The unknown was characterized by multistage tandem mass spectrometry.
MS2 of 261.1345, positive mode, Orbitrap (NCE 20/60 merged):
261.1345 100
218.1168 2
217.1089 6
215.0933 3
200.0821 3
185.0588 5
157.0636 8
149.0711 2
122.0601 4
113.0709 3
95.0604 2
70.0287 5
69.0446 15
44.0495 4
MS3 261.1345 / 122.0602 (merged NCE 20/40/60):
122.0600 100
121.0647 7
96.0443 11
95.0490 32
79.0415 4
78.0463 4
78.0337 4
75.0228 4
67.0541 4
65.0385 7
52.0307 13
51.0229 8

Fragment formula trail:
C13H17N4O2+, minus C6H9N3O gives C7H8NO+
Q: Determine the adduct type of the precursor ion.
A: [M+H]+
Q: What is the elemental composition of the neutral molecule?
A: C13H16N4O2
Q: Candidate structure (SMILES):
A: COc1ccc(Nc2nccc(NCCO)n2)cc1
Q: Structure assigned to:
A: Cardiogenol C
